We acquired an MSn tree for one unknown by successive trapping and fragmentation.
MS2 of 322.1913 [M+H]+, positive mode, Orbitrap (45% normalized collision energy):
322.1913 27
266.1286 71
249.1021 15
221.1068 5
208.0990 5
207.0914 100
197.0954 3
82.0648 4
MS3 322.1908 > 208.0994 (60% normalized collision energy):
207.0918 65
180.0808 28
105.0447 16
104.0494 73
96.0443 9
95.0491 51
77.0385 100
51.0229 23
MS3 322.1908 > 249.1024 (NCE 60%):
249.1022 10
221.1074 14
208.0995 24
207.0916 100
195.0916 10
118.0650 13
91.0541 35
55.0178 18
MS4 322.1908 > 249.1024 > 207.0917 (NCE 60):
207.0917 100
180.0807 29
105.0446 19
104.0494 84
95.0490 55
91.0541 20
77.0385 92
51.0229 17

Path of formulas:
C20H24N3O+ -(C6H12NO)-> C14H12N2+
C20H24N3O+ -(C4H11N)-> C16H13N2O+ -(C2H2O)-> C14H11N2+
Which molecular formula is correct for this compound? C20H23N3O. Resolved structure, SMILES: CC(C)(C)NC(=O)CCc1ccc2nc(-c3ccccc3)[nH]c2c1.
